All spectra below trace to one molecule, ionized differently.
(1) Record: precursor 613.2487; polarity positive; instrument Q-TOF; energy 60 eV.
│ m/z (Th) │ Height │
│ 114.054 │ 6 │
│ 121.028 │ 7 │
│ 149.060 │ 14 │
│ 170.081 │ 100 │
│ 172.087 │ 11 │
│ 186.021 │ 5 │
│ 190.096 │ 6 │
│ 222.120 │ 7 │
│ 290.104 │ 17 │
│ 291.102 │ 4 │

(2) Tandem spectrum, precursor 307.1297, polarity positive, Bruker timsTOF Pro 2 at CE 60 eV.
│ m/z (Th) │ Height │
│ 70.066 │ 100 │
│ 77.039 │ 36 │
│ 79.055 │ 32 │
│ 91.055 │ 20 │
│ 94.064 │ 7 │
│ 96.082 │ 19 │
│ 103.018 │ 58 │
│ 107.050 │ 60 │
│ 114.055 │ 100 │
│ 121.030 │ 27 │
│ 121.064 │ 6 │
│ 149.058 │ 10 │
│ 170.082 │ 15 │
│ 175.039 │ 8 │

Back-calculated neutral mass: 306.1207 from 613.2487 as [2M+H]+, 306.1224 from 307.1297 as [M+H]+.
FORMULA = C15H18N2O5
FRAGMENTS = from the [M+H]+ precursor, 114.055 C5H8NO2+; 107.050 C7H7O+; 103.018 C7H3O+; 77.039 C6H5+; 70.066 C4H8N+
SMILES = NC(=O)c1ccc(OCCC(=O)N2CCCC2C(=O)O)cc1
